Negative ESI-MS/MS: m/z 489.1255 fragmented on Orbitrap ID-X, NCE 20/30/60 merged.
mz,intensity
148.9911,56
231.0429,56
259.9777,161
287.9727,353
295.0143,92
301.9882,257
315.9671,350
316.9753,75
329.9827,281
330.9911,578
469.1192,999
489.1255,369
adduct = [M-H]-
formula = C24H25Cl2FN4O2
fragments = 469.1192 C24H23Cl2N4O2-, 330.9911 C15H7Cl2N3O2-, 315.9671 C14H4Cl2N3O2-
smiles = COc1cc2c(Nc3ccc(Cl)c(Cl)c3F)ncnc2cc1OCC1CC2CN(C)CC2C1
name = Tesevatinib
